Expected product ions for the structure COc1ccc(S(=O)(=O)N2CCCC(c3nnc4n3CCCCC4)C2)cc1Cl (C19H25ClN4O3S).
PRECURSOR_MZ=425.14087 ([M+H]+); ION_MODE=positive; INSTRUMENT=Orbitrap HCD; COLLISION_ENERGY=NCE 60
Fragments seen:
68.04923;0.04 C4H6N+,
83.07272;0.09 C5H9N+,
136.08668;0.05 C7H10N3+,
138.10242;0.68 C7H12N3+,
150.10248;0.06 C8H12N3+,
151.11038;0.11 C8H13N3+,
157.00490;0.07,
159.02058;0.04,
162.10281;0.08 C9H12N3+,
164.11829;1.00 C9H14N3+,
165.12616;0.05 C9H15N3+,
169.01649;0.06,
176.11813;0.04 C10H14N3+,
177.12633;0.05,
178.13397;0.09 C10H16N3+,
190.13402;0.25 C11H16N3+,
191.14200;0.07,
204.97237;0.08 C7H6ClO3S+,
205.14587;0.04,
219.16095;0.15 C12H19N4+
